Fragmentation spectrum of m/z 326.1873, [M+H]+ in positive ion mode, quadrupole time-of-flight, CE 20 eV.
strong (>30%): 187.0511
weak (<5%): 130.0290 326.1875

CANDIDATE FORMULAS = C16H24FN3O3 (-0.4 ppm), C19H23N3O2 (+3.1 ppm), C16H27ClF3N (+5.0 ppm), C16H27N3O2S (-7.3 ppm); 27 CHNOPSFCl formulas within 10 ppm
FORMULA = C19H23N3O2
SMILES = Cc1noc(-c2ccccc2C(=O)NC2CC2C2CCCCC2)n1
